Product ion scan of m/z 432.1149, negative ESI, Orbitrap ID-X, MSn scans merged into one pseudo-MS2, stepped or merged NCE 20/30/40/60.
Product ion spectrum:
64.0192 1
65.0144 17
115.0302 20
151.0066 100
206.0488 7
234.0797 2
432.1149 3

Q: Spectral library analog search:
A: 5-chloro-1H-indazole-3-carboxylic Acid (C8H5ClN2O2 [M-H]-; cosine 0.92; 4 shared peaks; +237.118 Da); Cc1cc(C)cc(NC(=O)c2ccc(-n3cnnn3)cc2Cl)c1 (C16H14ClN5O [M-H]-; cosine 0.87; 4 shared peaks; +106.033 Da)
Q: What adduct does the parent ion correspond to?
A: [M-H]-
Q: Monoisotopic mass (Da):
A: 433.1229
Q: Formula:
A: C19H18ClF2N7O
Q: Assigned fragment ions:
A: 65.0144 C3HN2-
Q: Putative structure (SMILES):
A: O=C(Nc1c(F)cccc1F)N1CCN(Cc2nnnn2-c2ccc(Cl)cc2)CC1
